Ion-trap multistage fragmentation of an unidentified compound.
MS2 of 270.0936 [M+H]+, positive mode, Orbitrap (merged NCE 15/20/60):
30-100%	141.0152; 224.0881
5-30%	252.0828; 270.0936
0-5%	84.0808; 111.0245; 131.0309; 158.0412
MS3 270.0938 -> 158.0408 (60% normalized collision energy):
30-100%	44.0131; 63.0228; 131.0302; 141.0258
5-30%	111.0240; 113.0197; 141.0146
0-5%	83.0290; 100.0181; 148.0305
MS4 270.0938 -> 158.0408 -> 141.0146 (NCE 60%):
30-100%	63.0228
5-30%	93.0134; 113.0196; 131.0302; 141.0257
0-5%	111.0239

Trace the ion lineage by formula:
C13H14F2NO3+ -(C6H8O2)-> C7H6F2NO+ -(H3N)-> C7H3F2O+
Q: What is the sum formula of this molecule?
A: C13H13F2NO3
Q: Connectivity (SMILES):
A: O=C(NC1(C(=O)O)CCCC1)c1cc(F)ccc1F
